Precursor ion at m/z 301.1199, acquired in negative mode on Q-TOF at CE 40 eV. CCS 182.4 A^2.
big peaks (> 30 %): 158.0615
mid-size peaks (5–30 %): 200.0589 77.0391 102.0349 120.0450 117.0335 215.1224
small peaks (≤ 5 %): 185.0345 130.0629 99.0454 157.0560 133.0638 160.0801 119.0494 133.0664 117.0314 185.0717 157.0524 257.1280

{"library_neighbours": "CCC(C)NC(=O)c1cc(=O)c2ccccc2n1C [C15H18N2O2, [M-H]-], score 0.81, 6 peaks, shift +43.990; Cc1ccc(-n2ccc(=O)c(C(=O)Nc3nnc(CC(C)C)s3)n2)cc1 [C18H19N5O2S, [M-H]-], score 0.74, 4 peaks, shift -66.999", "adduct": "[M-H]-", "formula": "C16H18N2O4", "fragments": "200.0589 C11H8N2O2-; 158.0615 C10H8NO-; 77.0391 C6H5-", "groups": "carboxylic acid; amide; benzene ring", "smiles": "c1(C(=O)NC(C)(CC)C(=O)O)nc(-c2ccccc2)oc1C"}
